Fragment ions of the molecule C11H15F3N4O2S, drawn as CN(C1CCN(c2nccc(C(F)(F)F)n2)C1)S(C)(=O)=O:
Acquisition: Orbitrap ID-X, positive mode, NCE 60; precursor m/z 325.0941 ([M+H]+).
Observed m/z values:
53.0386[6]
70.0651[22]
96.0443[13]
141.0295[5]
164.0433[4]
165.0272[15]
174.0276[11]
176.0432[28]
187.0480[6]
192.0381[5]
196.0683[11]
199.0479[8]
201.0511[20]
202.0589[4]
214.0590[12]
216.0746[100]
